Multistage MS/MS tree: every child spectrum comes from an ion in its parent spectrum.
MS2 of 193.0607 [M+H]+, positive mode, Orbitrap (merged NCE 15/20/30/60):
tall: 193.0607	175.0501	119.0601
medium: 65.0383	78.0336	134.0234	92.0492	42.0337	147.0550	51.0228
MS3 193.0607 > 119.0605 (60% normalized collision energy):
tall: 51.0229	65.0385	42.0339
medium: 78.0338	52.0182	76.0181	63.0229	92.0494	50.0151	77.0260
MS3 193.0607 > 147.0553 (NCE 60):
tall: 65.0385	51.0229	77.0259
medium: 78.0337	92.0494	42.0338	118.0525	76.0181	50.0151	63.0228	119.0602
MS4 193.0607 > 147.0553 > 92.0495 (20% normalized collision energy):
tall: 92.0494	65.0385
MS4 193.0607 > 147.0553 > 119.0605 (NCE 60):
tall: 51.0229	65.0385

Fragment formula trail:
C9H9N2O3+ -(C2H2O3)-> C7H7N2+
C9H9N2O3+ -(CH2O2)-> C8H7N2O+ -(C2HNO)-> C6H6N+
C9H9N2O3+ -(CH2O2)-> C8H7N2O+ -(CO)-> C7H7N2+
Q: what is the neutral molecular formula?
C9H8N2O3
2D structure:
Cn1cc(-c2ccoc2C(=O)O)cn1
